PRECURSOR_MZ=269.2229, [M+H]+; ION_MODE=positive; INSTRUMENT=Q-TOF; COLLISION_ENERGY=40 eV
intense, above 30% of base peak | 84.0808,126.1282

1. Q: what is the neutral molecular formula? C15H28N2O2
2. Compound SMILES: COCC1CCN(C(=O)C2CCCCN2C(C)C)C1
